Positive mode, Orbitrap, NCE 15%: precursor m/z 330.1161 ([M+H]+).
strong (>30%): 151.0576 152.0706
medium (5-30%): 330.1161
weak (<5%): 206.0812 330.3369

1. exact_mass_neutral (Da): 329.1086
2. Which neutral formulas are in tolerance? C18H19NO3S (+0.8 ppm), C10H15N7O6 (+1.3 ppm), C11H25ClN3O2PS (-1.6 ppm), C13H22F3NOS2 (-2.0 ppm), C12H22Cl2FN3O2 (+4.6 ppm); 28 CHNOPSFCl formulas within 5 ppm
3. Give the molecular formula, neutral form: C18H19NO3S
4. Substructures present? amide; thioether; benzene ring
5. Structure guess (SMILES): Cc1ccc(SC(C)C(=O)Nc2ccc3c(c2)OCCO3)cc1
